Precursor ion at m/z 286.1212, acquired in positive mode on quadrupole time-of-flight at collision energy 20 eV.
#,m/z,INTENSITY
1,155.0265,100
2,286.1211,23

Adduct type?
[M+H]+
Anyone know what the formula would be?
C14H20ClNO3
Chemical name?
1-[(3-chloro-4-methoxyphenyl)methyl]-3-(hydroxymethyl)piperidin-4-ol
Connectivity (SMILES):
COc1ccc(CN2CCC(O)C(CO)C2)cc1Cl
